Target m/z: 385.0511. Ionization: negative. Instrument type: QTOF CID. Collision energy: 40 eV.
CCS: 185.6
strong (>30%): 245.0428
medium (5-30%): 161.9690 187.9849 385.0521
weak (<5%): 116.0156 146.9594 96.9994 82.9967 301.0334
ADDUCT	[M-H]-
FORMULA	C13H17F3N2O4S2
SMILES	c1csc(S(=O)(=O)NC2CCN(C(=O)COCC(F)(F)F)CC2)c1
